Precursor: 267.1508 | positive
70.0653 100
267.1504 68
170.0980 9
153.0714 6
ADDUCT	[M+H]+
CANDIDATE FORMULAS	C14H19FN2O2 (+1.8 ppm), C14H22N2OS (-6.6 ppm), C9H22N4O3S (+8.5 ppm); 12 CHNOPSFCl formulas within 10 ppm
FORMULA	C14H19FN2O2
FRAGMENTS	170.0980 C9H13FNO+; 153.0714 C9H10FO+; 70.0653 C4H8N+
GROUPS	amide; methoxy; secondary amine; benzene ring; pyrrolidine; aryl fluoride
SMILES	COc1cc(CCNC(=O)C2CCCN2)ccc1F
INSTRUMENT	Bruker timsTOF Pro 2
COLLISION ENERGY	20 eV
CCS	156.2
